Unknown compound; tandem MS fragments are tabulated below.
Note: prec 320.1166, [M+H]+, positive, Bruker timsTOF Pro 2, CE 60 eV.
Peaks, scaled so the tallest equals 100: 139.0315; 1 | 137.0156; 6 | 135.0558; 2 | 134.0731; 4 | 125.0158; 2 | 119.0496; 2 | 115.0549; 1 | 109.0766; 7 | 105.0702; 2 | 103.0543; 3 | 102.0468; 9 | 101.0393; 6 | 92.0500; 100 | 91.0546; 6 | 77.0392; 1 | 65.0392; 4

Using [M+H]+, the arithmetic 320.1166 - 1.0073 gives 319.1093 Da for M.
Accurate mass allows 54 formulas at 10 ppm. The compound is C16H18ClN3O2 (+1.8 ppm, 9 rings plus double bonds).
Given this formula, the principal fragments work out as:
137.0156 C8H6Cl+, loss of C8H13N3O2
109.0766 C6H9N2+, loss of C10H10ClNO2
103.0543 C8H7+, loss of C8H12ClN3O2
102.0468 C8H6+, loss of C8H13ClN3O2
101.0393 C8H5+, loss of C8H14ClN3O2
92.0500 C6H6N+, loss of C10H13ClN2O2
91.0546 C7H7+, loss of C9H12ClN3O2; benzyl/tropylium
Substructures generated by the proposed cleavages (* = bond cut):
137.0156 *CC(*)c1ccc(Cl)cc1
109.0766 *NCc1ccccn1
92.0500 *Cc1ccccn1
Correct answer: COCC(NC(=O)NCc1ccccn1)c1ccc(Cl)cc1 with formula C16H18ClN3O2
